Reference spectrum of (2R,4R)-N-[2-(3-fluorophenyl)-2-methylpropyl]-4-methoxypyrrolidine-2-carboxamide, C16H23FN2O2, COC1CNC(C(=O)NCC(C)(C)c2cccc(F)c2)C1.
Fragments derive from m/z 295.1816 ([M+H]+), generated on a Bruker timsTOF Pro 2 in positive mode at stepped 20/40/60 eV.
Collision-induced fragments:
TALL: [100.0764 [C5H10NO+],295.1819 [C16H24FN2O2+]]
MEDIUM: [68.0503 [C4H6N+],109.0456 [C7H6F+],168.1194 [C10H15FN+]]
SHORT: [151.0927 [C10H12F+]]
